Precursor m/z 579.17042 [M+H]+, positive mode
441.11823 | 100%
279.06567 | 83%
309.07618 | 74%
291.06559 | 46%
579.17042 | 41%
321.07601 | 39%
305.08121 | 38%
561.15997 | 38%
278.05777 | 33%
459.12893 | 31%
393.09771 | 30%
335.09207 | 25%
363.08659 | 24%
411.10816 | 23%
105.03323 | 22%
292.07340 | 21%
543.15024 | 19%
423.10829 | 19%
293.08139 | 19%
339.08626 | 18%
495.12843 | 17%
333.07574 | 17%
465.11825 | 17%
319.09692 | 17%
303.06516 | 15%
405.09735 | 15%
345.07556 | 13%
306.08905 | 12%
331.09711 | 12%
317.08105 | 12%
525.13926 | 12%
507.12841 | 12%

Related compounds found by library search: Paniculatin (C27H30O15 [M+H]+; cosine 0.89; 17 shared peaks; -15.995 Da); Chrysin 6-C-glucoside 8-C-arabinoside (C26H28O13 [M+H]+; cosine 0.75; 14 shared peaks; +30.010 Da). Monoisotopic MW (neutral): 578.1636. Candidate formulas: C27H30O14 (-0.7 ppm), C20H29F2N8O6PS (-0.9 ppm), C22H39ClO11S2 (+1.6 ppm), C31H30O9S (+3.6 ppm), C33H30F3O2PS (-4.3 ppm); 402 CHNOPSFCl formulas within 5 ppm. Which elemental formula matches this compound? C27H30O14. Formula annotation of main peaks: 441.11823 C23H21O9+, 321.07601 C19H13O5+, 309.07618 C18H13O5+, 291.06559 C18H11O4+, 279.06567 C17H11O4+. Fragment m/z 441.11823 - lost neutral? C4H10O5. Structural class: Flavonoids / Flavonoid glycosides. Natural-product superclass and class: Shikimates and Phenylpropanoids > Flavonoids > Flavones. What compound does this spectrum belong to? chrisin-6,8-C-glycoside. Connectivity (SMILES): O=c1cc(-c2ccccc2)oc2c(C3OC(CO)C(O)C(O)C3O)c(O)c(C3OC(CO)C(O)C(O)C3O)c(O)c12. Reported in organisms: Passiflora quadrangularis, Lychnophora ericoides. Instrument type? Orbitrap ID-X. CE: NCE 15/20/60 merged.
